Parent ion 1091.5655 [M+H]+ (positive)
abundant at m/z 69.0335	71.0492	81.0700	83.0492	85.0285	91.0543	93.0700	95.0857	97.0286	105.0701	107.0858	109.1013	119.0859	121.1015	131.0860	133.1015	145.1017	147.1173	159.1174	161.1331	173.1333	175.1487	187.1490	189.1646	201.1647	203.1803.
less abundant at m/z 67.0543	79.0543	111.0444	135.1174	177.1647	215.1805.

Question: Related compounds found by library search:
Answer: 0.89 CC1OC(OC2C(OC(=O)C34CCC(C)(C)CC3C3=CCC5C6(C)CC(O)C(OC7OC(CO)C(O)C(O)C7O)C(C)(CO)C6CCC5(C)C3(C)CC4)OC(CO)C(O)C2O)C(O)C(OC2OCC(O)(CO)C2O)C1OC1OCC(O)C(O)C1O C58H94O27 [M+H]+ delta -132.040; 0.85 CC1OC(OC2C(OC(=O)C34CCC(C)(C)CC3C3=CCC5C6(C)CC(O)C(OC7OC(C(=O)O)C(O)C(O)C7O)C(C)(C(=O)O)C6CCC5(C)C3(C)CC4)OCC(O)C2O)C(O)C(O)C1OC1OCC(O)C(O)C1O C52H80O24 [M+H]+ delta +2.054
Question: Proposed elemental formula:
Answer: C53H86O23
Question: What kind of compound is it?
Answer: Lipids and lipid-like molecules / Prenol lipids
Question: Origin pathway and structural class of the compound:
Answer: Terpenoids; Triterpenoids; Oleanane triterpenoids
Question: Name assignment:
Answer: Polygalasaponin F
Question: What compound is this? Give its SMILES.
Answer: CC1OC(OC2C(OC(=O)C34CCC(C)(C)CC3C3=CCC5C6(C)CC(O)C(OC7OC(CO)C(O)C(O)C7O)C(C)(CO)C6CCC5(C)C3(C)CC4)OC(CO)C(O)C2O)C(O)C(O)C1OC1OCC(O)C(O)C1O
Question: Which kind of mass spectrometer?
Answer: Orbitrap ID-X
Question: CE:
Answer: NCE 60%
